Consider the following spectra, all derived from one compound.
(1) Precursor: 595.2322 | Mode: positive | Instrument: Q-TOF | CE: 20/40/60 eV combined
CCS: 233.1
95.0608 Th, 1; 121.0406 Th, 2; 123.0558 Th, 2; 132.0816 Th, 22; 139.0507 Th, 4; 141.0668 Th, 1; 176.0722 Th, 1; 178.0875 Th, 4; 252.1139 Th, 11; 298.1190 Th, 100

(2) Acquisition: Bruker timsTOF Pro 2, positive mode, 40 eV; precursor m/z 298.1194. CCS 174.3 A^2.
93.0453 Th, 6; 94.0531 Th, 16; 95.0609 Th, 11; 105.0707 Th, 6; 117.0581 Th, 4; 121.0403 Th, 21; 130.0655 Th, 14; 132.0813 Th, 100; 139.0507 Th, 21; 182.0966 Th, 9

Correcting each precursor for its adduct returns 297.1125 from 595.2322 as [2M+H]+; 297.1121 from 298.1194 as [M+H]+.
Which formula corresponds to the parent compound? C16H15N3O3. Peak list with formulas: from the [2M+H]+ precursor, 298.1190 C16H16N3O3+; 252.1139 C15H14N3O+; 178.0875 C10H12NO2+; 132.0816 C9H10N+. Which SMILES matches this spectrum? O=C(O)C1c2ccccc2CCN1C(=O)Cc1cncnc1.
